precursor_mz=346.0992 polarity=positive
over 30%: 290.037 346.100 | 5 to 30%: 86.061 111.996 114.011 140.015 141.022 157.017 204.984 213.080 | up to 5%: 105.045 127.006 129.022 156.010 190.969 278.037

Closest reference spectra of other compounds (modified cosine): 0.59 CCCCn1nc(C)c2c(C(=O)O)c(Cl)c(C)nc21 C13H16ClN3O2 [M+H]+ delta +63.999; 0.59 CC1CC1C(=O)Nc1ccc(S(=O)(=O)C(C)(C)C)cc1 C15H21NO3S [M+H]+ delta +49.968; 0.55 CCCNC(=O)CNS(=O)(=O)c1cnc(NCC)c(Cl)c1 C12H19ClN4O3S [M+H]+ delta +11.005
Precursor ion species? [M+H]+
Molecular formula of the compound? C14H20ClN3O3S
What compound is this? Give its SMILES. O=S(=O)(NCCC1CC1)c1cnc(N2CCOCC2)c(Cl)c1
MS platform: Bruker timsTOF Pro 2
Collision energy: stepped 20/40/60 eV
Collision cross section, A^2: 183.1
